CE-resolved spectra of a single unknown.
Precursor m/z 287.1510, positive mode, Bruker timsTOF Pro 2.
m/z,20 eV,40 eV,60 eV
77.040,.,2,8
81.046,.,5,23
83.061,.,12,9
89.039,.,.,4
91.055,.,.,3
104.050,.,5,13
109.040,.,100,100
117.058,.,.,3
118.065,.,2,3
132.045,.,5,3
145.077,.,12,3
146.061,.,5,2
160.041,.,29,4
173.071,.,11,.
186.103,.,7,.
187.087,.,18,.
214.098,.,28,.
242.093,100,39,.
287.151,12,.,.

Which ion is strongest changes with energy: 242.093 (C13H12N3O2+) at the low end, 109.040 (C5H5N2O+) at the high end.
Identify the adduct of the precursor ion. [M+H]+. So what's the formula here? C15H18N4O2. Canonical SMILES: CCNC(=O)c1ccc(C)c(NC(=O)c2cncn2C)c1.
